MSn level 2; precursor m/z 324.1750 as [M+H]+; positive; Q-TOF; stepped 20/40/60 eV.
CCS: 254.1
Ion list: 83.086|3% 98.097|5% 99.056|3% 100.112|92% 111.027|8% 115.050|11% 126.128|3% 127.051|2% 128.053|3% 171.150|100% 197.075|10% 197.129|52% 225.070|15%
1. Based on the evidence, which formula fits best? C16H25N3O2S
2. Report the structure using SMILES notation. CC(NC(=O)NCCc1cccs1)C(=O)N1CCCCC1C
